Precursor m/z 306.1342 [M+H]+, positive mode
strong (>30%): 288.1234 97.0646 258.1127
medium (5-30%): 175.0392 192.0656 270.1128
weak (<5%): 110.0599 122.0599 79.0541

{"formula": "C16H19NO5", "fragments": "288.1234 C16H18NO4+; 258.1127 C15H16NO3+; 97.0646 C6H9O+", "rdbe": "8", "smiles": "COc1cccc2cc(C(=O)NCC3(O)CCOCC3)oc12", "instrument": "Orbitrap ID-X", "collision_energy": "NCE 20%"}
